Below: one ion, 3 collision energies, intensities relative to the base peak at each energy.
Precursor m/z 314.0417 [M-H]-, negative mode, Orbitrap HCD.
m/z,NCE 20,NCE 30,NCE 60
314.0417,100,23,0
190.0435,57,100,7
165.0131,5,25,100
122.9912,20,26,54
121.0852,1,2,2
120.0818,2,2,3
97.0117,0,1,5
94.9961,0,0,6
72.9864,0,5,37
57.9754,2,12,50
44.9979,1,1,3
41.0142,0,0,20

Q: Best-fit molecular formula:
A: C15H13N3OS2
Q: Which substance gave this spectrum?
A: N-(5-benzyl-1,3,4-thiadiazol-2-yl)-2-(thiophen-2-yl)acetamide
Q: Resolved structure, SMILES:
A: C(c1ccccc1)c1nnc(NC(=O)Cc2cccs2)s1
